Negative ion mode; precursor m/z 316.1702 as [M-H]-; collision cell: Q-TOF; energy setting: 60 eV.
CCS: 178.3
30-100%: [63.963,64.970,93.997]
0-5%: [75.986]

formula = C14H27N3O3S
smiles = CNS(=O)(=O)NCC(=O)N1CCCC1CC1CCCCC1
name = ({2-[2-(cyclohexylmethyl)pyrrolidin-1-yl]-2-oxoethyl}sulfamoyl)(methyl)amine
